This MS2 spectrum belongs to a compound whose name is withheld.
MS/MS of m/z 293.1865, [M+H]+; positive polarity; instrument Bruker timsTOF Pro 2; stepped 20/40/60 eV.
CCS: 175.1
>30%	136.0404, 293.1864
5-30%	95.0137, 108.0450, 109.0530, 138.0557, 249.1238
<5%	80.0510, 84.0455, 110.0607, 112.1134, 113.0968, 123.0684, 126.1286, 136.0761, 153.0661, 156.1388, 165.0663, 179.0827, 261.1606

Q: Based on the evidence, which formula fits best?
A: C16H24N2O3
Q: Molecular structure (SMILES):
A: CCCC1(COC)CCCN1C(=O)c1ccc(=O)n(C)c1
